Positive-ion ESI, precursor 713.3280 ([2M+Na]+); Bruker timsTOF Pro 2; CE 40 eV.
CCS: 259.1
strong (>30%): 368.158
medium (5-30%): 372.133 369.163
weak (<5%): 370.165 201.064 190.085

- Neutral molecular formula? C18H23N3O4
- Main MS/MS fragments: 368.158 C18H23N3NaO4+; 201.064 C9H10N2NaO2+
- Total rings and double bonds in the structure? 9
- Assigned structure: c1c(-c2noc(CCC(=O)NC3CCCC3)n2)ccc(OC)c1OC
